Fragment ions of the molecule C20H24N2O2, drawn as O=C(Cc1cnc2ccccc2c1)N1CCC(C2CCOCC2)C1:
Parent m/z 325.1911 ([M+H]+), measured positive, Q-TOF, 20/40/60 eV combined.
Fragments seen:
m=115.0545 i=128; m=117.0638 i=35; m=142.0657 i=139;
m=143.0734 i=346; m=144.0811 i=556; m=154.1231 i=104;
m=156.1388 i=67; m=170.0608 i=288; m=325.1922 i=999
CCS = 188.4
